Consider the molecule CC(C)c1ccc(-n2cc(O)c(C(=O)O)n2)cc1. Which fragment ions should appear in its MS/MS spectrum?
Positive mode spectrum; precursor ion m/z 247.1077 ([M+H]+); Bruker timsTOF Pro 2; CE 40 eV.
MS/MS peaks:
229.0977 100
91.0549 87
104.0622 63
131.0731 52
132.0443 52
146.0972 49
119.0871 44
79.0550 15
159.0549 12
132.0813 12
104.0511 10
77.0374 9
157.0781 9
147.0915 8
186.0790 8
158.0858 7
133.0869 7
187.0510 6
